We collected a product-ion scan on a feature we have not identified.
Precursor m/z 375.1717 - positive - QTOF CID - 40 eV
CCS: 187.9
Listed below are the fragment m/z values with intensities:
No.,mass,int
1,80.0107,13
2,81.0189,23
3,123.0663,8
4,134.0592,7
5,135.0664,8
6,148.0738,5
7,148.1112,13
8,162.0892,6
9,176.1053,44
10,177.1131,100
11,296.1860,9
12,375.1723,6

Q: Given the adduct [M+Na]+, what is the neutral mass? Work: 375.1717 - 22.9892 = 352.1825 Da.
Taking C18H28N2O3S from the 45 candidates at 10 ppm (+1.2 ppm error, RDBE 6).
How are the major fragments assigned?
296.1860 C17H25N2NaO+, loss of CH3O2S
177.1131 C9H16NNaO+, loss of C9H12NO2S
176.1053 C9H15NNaO+, loss of C9H13NO2S
148.1112 C10H14N+, loss of C8H14NNaO3S
135.0664 C6H10NNaO+, loss of C12H18NO2S
81.0189 C2H4NNaO+, loss of C16H24NO2S
80.0107 C2H3NNaO+, loss of C16H25NO2S
Explained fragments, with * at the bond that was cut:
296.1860 *N(CC(=O)N(C)C1CCCCCC1)c1ccccc1C
177.1131 *C(=O)N(C)C1CCCCCC1
176.1053 *C(=O)N(C)C1CCCCCC1
81.0189 *C(=O)N(*)C
All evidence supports C18H28N2O3S with the connectivity Cc1ccccc1N(CC(=O)N(C)C1CCCCCC1)S(C)(=O)=O.
